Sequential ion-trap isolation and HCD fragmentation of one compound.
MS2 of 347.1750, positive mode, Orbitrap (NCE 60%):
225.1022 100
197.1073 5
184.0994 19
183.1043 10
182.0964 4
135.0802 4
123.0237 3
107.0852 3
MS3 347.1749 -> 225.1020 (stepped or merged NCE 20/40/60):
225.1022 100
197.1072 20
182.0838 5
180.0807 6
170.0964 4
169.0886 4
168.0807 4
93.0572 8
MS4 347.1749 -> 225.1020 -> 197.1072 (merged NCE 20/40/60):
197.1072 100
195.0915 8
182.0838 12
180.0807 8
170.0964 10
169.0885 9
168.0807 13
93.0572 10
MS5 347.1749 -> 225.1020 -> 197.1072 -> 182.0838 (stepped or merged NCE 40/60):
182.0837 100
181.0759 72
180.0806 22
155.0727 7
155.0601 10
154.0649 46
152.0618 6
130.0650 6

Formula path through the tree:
C22H23N2O2+ -(C8H10O)-> C14H13N2O+ -(CO)-> C13H13N2+ -(CH3)-> C12H10N2+
What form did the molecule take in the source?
[M+H]+
Chemical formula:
C22H22N2O2
Report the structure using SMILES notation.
Cc1ccc(OCC(=O)Nc2ccc(Cc3ccncc3)cc2)cc1C
